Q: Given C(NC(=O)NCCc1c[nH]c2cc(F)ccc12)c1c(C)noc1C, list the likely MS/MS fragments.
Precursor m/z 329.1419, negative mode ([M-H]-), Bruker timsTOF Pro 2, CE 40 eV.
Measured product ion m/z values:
177.083 100.0
160.057 10.4
147.049 23.5
CCS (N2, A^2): 172.3
